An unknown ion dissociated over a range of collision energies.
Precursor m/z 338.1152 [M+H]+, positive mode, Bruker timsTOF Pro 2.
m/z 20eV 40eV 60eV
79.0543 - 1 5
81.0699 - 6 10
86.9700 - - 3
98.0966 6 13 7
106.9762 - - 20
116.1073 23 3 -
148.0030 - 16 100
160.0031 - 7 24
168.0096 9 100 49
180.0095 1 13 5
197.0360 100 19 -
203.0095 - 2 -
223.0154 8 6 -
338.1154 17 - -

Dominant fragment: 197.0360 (C6H8F3N2S+) at low energy, 148.0030 (C5H4F2NS+) at high energy.
Write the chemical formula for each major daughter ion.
197.0360 C6H8F3N2S+; 180.0095 C6H5F3NS+; 168.0096 C5H5F3NS+; 160.0031 C6H4F2NS+; 148.0030 C5H4F2NS+; 116.1073 C6H14NO+; 98.0966 C6H12N+; 81.0699 C6H9+
What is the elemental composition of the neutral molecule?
C13H18F3N3O2S
Report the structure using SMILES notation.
O=C(NCCc1nc(C(F)(F)F)cs1)NC1CCCCC1O
